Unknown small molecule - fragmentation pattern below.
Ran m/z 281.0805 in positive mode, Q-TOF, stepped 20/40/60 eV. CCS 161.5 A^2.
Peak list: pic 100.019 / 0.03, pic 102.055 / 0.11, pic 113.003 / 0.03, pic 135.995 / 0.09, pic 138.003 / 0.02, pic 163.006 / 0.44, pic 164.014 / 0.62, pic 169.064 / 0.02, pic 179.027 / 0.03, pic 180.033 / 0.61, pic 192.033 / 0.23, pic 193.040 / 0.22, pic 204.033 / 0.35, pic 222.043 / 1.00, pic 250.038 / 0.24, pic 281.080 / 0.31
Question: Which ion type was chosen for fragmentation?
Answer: [M+H]+
Question: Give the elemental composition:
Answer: C12H13ClN4O2
Question: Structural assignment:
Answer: CNC(=O)C(O)CNc1ccc2cc(Cl)cnc2n1
